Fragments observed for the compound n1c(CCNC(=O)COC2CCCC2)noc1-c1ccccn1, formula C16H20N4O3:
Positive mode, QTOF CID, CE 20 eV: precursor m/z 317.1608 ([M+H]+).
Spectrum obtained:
S (30-100%) at m/z 191.093 [C9H11N4O+] / 249.099 [C11H13N4O3+].
M (5-30%) at m/z 203.093 [C10H11N4O+] / 231.088 [C11H11N4O2+].
W (0-5%) at m/z 106.029 / 173.083 [C9H9N4+] / 317.161 [C16H21N4O3+].
Ion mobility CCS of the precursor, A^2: 179.0
